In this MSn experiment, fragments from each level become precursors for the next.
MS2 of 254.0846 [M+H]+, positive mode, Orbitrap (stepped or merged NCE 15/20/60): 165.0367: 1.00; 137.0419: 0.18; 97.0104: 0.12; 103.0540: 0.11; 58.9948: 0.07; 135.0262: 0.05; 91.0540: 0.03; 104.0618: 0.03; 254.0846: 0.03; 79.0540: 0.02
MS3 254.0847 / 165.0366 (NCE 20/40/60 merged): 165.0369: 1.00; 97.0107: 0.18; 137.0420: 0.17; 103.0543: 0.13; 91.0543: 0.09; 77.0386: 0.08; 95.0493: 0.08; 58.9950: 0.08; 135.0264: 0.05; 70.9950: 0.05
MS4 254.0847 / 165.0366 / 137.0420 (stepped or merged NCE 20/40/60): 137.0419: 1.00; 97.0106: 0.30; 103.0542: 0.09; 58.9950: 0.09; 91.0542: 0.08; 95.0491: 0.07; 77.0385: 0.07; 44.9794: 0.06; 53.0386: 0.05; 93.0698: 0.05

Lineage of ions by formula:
C12H16NO3S+, minus C3H7NO2 gives C9H9OS+, minus CO gives C8H9S+
Formula: C12H15NO3S
Annotation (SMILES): CC(NC(=O)c1csc2c1CCCC2)C(=O)O
